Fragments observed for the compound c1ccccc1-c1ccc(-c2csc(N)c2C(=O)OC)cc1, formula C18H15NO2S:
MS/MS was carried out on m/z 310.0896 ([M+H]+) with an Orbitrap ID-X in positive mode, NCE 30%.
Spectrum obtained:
278.064:100 C17H12NOS+, 310.089:23 C18H16NO2S+, 296.074:21 C17H14NO2S+, 250.069:10 C16H12NS+, 228.002:10,
277.110:4, 251.077:4 C16H13NS+, 251.051:3, 79.021:3, 95.013:2
